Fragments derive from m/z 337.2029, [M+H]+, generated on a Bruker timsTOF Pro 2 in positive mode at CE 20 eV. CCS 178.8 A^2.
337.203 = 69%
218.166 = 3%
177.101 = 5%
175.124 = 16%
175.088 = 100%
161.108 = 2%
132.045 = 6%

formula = C20H24N4O
rdbe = 11
smiles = CN(Cc1nc2ccccc2o1)CC1CCN(C)C1c1cccnc1
